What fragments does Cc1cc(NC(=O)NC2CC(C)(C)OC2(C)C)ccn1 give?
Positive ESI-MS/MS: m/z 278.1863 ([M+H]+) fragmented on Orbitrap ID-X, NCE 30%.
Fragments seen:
**> 30 %** 109.0757, 135.0550
**5–30 %** 149.0705, 278.1867
